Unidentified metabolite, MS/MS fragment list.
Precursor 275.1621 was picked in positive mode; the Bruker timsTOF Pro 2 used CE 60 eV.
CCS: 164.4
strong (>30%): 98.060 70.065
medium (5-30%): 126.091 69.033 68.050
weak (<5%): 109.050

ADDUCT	[M+H]+
FORMULA	C13H18N6O
SMILES	Cc1cc(NCCCN2CCCC2=O)n2ncnc2n1
